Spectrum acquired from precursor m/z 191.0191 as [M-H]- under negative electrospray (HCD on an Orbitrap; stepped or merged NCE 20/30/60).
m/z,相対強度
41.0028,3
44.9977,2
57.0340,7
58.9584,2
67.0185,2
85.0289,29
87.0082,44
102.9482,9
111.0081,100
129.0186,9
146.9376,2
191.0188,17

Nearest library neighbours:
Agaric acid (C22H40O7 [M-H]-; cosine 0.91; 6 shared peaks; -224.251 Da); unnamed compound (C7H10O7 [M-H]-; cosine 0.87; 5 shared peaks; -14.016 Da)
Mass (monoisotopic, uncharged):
192.0270
Candidate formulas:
C7H7ClF2N2 (-1.1 ppm), C5H3F3N4O (+2.5 ppm), C6H8O7 (-3.3 ppm), C7H9FO3S (+3.8 ppm)
Identify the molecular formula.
C6H8O7
What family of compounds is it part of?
Carboxylic acids and derivatives / Tricarboxylic acids and derivatives
Anyone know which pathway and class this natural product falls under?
Fatty acids; Fatty Acids and Conjugates
Functional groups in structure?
carboxylic acid, alcohol
Propose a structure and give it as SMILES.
O=C(O)CC(O)(CC(=O)O)C(=O)O
Exam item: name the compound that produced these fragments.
citric acid
